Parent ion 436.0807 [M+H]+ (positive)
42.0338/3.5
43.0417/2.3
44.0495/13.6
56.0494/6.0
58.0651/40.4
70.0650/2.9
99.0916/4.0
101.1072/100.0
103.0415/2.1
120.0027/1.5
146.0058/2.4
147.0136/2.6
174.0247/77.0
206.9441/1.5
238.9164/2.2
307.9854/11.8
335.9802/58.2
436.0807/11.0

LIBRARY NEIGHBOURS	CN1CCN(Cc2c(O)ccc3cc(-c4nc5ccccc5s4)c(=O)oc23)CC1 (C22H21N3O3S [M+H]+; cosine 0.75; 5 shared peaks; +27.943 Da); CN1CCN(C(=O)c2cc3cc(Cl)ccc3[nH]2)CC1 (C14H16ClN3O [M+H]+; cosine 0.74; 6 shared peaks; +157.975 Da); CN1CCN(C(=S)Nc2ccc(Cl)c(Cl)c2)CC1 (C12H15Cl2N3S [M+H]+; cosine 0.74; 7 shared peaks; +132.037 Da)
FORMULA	C18H22BrN5OS
FRAGMENTS	335.9802 C13H11BrN3OS+; 307.9854 C12H11BrN3S+; 101.1072 C5H13N2+; 58.0651 C3H8N+; 44.0495 C2H6N+
RDBE	10
SMILES	CCc1nc2sc(C(c3cccc(Br)c3)N3CCN(C)CC3)c(O)n2n1
INSTRUMENT	Orbitrap ID-X, MSn scans merged into one pseudo-MS2
COLLISION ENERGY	NCE 20/30/40/60 merged
